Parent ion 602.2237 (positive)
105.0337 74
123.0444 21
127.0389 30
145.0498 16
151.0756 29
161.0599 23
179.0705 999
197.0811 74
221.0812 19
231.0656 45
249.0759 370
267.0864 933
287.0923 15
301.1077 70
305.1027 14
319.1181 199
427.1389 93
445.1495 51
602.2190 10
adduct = [M+NH4]+
candidate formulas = C17H31F3N6O13 (-0.4 ppm), C30H32O12 (+0.9 ppm), C23H35ClF2N4O7S (+2.7 ppm); 363 CHNOPSFCl formulas within 5 ppm
formula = C30H32O12
fragments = 427.1389 C23H23O8+; 319.1181 C17H19O6+; 267.0864 C13H15O6+; 249.0759 C13H13O5+; 179.0705 C10H11O3+
np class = Terpenoids / Monoterpenoids
name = Benzoylpaeoniflorin
smiles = CC12CC3(O)OC(O1)C1(COC(=O)c4ccccc4)C3CC21OC1OC(COC(=O)c2ccccc2)C(O)C(O)C1O
instrument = Orbitrap ID-X
collision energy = NCE 15
